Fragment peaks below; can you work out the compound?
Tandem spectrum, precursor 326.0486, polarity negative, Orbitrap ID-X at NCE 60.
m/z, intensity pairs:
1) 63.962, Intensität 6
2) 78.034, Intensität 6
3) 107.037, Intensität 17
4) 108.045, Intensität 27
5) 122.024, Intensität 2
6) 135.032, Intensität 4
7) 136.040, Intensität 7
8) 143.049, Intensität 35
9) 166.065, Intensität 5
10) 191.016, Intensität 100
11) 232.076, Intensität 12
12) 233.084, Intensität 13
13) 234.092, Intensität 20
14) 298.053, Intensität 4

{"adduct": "[M-H]-", "formula": "C17H13NO4S", "smiles": "O=S(=O)(Nc1ccc2c(c1)OCO2)c1ccc2ccccc2c1"}
